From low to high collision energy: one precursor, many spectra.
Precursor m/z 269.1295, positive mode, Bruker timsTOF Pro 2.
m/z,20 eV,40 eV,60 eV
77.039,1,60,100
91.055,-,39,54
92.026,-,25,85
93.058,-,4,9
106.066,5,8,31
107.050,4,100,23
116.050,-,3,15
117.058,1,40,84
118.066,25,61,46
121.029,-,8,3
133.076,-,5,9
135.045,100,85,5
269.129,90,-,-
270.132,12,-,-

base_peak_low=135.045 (C8H7O2+); base_peak_high=77.039 (C6H5+)
How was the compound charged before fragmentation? [M+H]+. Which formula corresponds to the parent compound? C16H16N2O2. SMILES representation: COc1cccc(C(=O)NC2CC2c2cccnc2)c1. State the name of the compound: 3-methoxy-N-[(1S,2R)-2-(pyridin-3-yl)cyclopropyl]benzamide.
